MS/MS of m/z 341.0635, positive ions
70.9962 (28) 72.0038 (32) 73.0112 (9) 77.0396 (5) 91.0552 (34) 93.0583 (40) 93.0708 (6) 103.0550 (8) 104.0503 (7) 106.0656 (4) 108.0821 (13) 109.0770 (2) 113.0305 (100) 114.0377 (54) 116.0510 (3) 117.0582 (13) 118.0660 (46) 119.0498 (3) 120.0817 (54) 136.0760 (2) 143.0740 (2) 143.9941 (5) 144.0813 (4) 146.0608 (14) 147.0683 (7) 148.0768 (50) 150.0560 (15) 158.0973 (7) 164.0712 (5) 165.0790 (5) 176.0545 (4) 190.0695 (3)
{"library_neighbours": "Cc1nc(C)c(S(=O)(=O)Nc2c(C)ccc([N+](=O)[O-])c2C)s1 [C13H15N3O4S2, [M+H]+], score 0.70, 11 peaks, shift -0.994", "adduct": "[M+H]+", "neutral_mass": "340.0551", "formula": "C14H16N2O4S2", "rdbe": "8", "smiles": "c1cc(C(=O)O)c(C)c(C)c1NS(=O)(=O)c1sc(C)nc1C", "instrument": "Bruker timsTOF Pro 2", "collision_energy": "60 eV", "ccs": "176.8"}
